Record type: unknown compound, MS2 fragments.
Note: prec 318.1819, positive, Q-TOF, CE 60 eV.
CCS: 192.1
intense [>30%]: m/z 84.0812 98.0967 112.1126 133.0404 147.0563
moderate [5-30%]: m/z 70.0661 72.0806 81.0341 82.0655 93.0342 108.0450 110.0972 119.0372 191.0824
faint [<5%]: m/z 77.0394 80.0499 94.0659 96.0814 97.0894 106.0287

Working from [M+H]+: M = 318.1819 - 1.0073 = 317.1746 Da.
Tolerance 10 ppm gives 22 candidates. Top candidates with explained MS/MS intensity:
C10H23N9OS 0.0 ppm, 68%
C17H23N3O3 +2.2 ppm, 100%
C13H27F3NO2P +4.6 ppm, 77%
Most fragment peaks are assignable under C17H23N3O3, so it is kept (+2.2 ppm, RDBE 8).
Taking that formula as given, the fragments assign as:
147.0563 C8H7N2O+, loss of C9H17NO2
133.0404 C7H5N2O+, loss of C10H19NO2
119.0372 C7H5NO+, loss of C10H19N2O2
112.1126 C7H14N+, loss of C10H10N2O3
98.0967 C6H12N+, loss of C11H12N2O3
93.0342 C6H5O+, loss of C11H19N3O2
84.0812 C5H10N+, loss of C12H14N2O3; tetrahydropyridinium (piperidine type)
Observed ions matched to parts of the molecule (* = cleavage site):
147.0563 *c1ccc(-c2noc(*)n2)cc1
112.1126 *C1CCCN(CC)C1
93.0342 *Oc1ccc(*)cc1
Result: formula C17H23N3O3, SMILES CCN1CCCC(c2nc(-c3ccc(OCCO)cc3)no2)C1
